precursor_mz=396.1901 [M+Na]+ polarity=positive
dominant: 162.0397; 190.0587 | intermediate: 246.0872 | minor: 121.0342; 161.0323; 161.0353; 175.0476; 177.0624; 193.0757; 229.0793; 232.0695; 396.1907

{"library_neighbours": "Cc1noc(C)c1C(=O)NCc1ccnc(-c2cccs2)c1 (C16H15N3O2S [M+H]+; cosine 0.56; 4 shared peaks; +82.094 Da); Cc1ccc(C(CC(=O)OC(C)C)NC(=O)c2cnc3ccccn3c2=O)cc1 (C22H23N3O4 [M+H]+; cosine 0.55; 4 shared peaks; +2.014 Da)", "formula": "C20H27N3O4", "fragments": "232.0695 C9H11N3NaO3+; 190.0587 C7H9N3NaO2+; 162.0397 C6H7N2NaO2+", "smiles": "Cc1cc(NC(=O)CN(C)C(=O)C(C)Oc2ccc(C(C)(C)C)cc2)no1", "instrument": "Bruker timsTOF Pro 2", "collision_energy": "40 eV", "ccs": "191.1"}
